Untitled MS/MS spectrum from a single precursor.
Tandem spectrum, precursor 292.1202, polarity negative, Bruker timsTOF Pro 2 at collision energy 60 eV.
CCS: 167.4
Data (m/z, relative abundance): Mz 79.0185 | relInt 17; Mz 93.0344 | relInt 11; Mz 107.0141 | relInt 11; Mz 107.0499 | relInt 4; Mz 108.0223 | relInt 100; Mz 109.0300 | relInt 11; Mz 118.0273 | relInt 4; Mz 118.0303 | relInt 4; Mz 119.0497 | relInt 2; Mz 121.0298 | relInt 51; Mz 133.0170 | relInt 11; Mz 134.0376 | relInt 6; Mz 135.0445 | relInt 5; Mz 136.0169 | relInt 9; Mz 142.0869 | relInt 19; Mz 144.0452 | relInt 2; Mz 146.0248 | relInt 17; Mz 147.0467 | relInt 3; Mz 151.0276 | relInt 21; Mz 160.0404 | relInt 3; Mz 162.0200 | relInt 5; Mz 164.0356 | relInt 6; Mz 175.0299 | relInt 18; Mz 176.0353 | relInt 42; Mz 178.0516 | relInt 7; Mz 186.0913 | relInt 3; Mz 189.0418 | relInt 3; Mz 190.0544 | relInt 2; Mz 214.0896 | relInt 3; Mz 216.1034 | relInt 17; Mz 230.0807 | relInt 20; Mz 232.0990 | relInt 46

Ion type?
[M-H]-
Annotate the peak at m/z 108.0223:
C6H4O2-
Elemental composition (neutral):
C15H19NO5
What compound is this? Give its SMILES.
COc1ccc(O)c(C(=O)N2CCC(CC(=O)O)CC2)c1
